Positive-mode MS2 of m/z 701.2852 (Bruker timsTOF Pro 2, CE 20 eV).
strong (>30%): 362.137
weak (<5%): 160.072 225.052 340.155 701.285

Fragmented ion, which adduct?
[2M+Na]+
Formula:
C20H21NO4
Substructure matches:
carboxylic acid, amide, methoxy, benzene ring
Annotated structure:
COc1ccccc1N(C)C(=O)CC1(C(=O)O)Cc2ccccc2C1
